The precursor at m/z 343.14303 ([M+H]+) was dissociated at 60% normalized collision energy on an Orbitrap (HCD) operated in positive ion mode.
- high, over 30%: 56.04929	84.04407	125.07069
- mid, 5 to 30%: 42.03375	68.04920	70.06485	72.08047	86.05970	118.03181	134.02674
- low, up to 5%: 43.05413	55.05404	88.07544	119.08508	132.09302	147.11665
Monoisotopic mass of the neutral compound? 342.1362
Ion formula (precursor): C14H23N4O4S+
Which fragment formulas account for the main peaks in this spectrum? 125.07069 C6H9N2O+, 84.04407 C4H6NO+, 56.04929 C3H6N+
Looking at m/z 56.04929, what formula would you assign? C3H6N+
What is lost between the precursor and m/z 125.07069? C8H14N2O3S
Diagnostic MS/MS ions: 70.06485 = pyrrolinium (proline/pyrrolidine immonium)
Chemical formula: C14H22N4O4S
Rings/DBs: 6
Functional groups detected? sulfonamide, morpholine, pyrrolidine, pyrimidine
Write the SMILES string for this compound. Cc1cc(OC2CCN(S(=O)(=O)N3CCOCC3)C2)nc(C)n1
